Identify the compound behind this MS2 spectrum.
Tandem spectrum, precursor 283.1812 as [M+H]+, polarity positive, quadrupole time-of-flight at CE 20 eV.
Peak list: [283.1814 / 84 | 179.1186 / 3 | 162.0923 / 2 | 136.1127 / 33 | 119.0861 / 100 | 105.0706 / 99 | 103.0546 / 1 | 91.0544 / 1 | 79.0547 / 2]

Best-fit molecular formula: C18H22N2O. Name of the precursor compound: 1-[2-(2-methylphenyl)ethyl]-3-[(4-methylphenyl)methyl]urea. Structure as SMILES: Cc1ccc(CNC(=O)NCCc2ccccc2C)cc1.
